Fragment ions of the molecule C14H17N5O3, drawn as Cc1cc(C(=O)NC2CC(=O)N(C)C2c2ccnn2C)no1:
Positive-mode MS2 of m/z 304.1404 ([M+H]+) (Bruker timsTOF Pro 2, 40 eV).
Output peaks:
162.067	999	C8H8N3O+
190.062	505	C9H8N3O2+
110.025	408	C5H4NO2+
178.098	378	C9H12N3O+
164.083	257	C8H10N3O+
134.072	212	C7H8N3+
119.061	173	C7H7N2+
96.045	158	C5H6NO+
139.051	156	C6H7N2O2+
121.077	137	C7H9N2+
245.104	132	C12H13N4O2+
227.094	118	C12H11N4O+
CCS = 175.9
